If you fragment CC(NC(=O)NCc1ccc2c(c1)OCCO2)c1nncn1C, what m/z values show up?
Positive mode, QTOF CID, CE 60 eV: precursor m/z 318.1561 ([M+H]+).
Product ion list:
# large (>30%)
77.039 [C6H5+]; 84.056 [C3H6N3+]; 110.072 [C5H8N3+]; 123.045 [C7H7O2+]; 149.060 [C9H9O2+]
# medium (5-30%)
91.055 [C7H7+]; 93.070 [C7H9+]; 103.055 [C8H7+]; 105.034 [C7H5O+]; 121.066 [C8H9O+]; 131.051 [C9H7O+]
# small (<5%)
69.045 [C3H5N2+]
CCS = 172.4
